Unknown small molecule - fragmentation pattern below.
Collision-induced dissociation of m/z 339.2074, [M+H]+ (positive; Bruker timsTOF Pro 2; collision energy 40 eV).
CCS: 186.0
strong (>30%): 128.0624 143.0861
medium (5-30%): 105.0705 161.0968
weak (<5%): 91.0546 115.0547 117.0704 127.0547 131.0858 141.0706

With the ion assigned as [M+H]+, the free molecule has mass 339.2074 - 1.0073 = 338.2001.
Exam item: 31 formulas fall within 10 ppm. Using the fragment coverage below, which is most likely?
C18H27FN2O3 -1.3 ppm, 96%
C21H26N2O2 +2.1 ppm, 100%
C19H31O3P -2.8 ppm, 96%
C14H23FN8O +6.6 ppm, 100%
Tie-break: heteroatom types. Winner C21H26N2O2 (+2.1 ppm, RDBE 10); runner-up C14H23FN8O needs more element kinds.
Product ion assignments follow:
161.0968 C11H13O+, loss of C10H14N2O
143.0861 C11H11+, loss of C10H16N2O2
128.0624 C10H8+, loss of C11H19N2O2
127.0547 C10H7+, loss of C11H20N2O2
105.0705 C8H9+, loss of C13H18N2O2
Compound: C(c1ccccc1C(=O)NCC(=O)NCCc1ccccc1)C(C)C; Formula: C21H26N2O2
